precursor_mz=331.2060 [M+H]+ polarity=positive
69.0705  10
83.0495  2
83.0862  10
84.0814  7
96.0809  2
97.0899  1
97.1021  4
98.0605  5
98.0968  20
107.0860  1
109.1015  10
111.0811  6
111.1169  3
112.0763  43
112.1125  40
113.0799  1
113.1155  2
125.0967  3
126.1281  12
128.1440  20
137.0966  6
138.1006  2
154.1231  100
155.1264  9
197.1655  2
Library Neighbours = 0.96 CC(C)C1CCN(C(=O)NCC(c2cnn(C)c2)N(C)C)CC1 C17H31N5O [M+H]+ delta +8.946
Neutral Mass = 330.1977
Formula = C16H30N2O3S
Fragments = 154.1231 C9H16NO+, 128.1440 C8H18N+, 126.1281 C8H16N+, 112.1125 C7H14N+, 112.0763 C6H10NO+, 109.1015 C8H13+, 98.0968 C6H12N+, 69.0705 C5H9+
Smiles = CC(C)C1CCN(C(=O)NCCS(=O)(=O)CC2CCC2)CC1
Instrument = Bruker timsTOF Pro 2
Collision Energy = 40 eV
Ccs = 183.0
